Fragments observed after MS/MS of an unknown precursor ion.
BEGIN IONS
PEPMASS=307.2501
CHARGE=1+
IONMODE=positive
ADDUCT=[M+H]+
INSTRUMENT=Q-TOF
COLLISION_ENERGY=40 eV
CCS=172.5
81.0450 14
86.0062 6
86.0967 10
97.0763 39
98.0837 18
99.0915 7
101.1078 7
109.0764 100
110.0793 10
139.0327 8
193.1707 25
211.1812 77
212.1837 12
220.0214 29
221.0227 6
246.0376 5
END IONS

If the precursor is [M+H]+, then M = 307.2501 - 1.0073 = 306.2428 Da.
Neutral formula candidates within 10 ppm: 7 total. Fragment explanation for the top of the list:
C14H31FN4O2 -0.9 ppm, 11%
C15H35N2O2P -2.6 ppm, 11%
C17H30N4O +2.8 ppm, 80%
C10H27FN10 +7.9 ppm, 49%
Scoring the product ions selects C17H30N4O (mass error +2.8 ppm, RDBE 5).
Consistent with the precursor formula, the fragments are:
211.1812 C12H23N2O+, loss of C5H8N2
193.1707 C12H21N2+, loss of C5H10N2O
109.0764 C6H9N2+, loss of C11H22N2O
101.1078 C5H13N2+, loss of C12H18N2O
99.0915 C5H11N2+, loss of C12H20N2O
98.0837 C5H10N2+, loss of C12H21N2O
97.0763 C5H9N2+, loss of C12H22N2O
86.0967 C5H12N+, loss of C12H19N3O
81.0450 C4H5N2+, loss of C13H26N2O
Proposed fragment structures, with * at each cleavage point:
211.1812 *CN1CCN(CC2(O)CCCCC2)CC1
193.1707 *CN1CCN(CC2(*)CCCCC2)CC1
109.0764 *Cc1nccn1CC
97.0763 *c1nccn1CC
Best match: CCn1ccnc1CN1CCN(CC2(O)CCCCC2)CC1 [C17H30N4O]
